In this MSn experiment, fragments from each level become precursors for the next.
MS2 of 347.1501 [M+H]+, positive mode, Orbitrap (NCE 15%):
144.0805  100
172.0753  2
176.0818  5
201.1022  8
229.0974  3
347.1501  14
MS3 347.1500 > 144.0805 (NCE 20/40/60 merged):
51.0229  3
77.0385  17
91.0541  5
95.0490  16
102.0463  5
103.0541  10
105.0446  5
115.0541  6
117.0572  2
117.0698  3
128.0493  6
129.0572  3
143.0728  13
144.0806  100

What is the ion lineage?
C20H19N4O2+ -(C10H9N3O2)-> C10H10N+
1. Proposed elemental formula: C20H18N4O2
2. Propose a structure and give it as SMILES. Cn1cc(CC(=O)NCc2nc(-c3ccccc3)no2)c2ccccc21
